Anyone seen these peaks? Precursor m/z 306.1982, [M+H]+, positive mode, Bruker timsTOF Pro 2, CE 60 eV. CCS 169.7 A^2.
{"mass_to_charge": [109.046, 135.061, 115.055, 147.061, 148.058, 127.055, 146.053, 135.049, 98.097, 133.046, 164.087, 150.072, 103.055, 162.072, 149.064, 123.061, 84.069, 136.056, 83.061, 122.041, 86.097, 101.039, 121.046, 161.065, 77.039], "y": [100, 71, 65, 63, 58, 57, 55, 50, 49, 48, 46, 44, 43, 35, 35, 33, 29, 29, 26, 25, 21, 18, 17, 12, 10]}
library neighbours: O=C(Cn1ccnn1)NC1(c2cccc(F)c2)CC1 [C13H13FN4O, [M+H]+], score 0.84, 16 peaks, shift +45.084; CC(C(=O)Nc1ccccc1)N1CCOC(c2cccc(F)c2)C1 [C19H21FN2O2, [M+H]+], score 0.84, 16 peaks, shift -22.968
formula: C17H24FN3O
fragments: 147.061 C10H8F+, 135.061 C9H8F+, 109.046 C7H6F+
groups: amide, secondary amine, tertiary amine, benzene ring, piperidine, piperazine, aryl fluoride
smiles: O=C(CN1CCNCC1c1cccc(F)c1)N1CCCCC1
